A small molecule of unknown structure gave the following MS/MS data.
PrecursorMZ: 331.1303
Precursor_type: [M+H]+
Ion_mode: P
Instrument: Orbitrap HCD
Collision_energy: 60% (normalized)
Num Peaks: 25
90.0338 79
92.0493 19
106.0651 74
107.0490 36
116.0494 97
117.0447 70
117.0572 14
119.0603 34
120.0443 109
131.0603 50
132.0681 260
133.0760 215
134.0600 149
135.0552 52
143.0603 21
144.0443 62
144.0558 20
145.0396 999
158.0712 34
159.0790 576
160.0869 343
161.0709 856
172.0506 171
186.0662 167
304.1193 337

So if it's [M+H]+, the molecule itself is 331.1303 - 1.0073 = 330.1230 Da.
The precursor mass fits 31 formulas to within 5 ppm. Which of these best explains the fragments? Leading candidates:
C18H14N6O +0.3 ppm, 100%
C15H15FN6O2 -3.1 ppm, 93%
C16H19N4O2P -4.7 ppm, 93%
Most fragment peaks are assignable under C18H14N6O, so it is kept (+0.3 ppm, RDBE 15).
Consistent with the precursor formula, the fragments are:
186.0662 C10H8N3O+, loss of C8H7N3
172.0506 C9H6N3O+, loss of C9H9N3
160.0869 C9H10N3+, loss of C9H5N3O
159.0790 C9H9N3+, loss of C9H6N3O
158.0712 C9H8N3+, loss of C9H7N3O
120.0443 C7H6NO+, loss of C11H9N5
107.0490 C7H7O+, loss of C11H8N6
90.0338 C6H4N+, loss of C12H11N5O
Candidate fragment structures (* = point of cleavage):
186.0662 *C(=O)Nc1ccc(-n2ccnc2)cc1
172.0506 *C(=O)c1ccc(-n2cnnc2)cc1
160.0869 *Nc1ccc(-n2ccnc2)cc1
159.0790 *Nc1ccc(-n2ccnc2)cc1
Annotation: c1cc(-n2cnnc2)ccc1C(=O)Nc1ccc(-n2ccnc2)cc1, C18H14N6O
